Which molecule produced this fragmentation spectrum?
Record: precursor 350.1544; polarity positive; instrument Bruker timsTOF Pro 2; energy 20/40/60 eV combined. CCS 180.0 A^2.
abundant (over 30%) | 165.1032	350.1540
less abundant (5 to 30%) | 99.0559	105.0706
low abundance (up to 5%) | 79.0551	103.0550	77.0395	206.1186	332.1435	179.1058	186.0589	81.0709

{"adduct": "[M+H]+", "formula": "C17H23N3O3S", "smiles": "Cc1ccc(C)c(S(=O)(=O)NC2CCC(Cc3nnc(C)o3)C2)c1"}
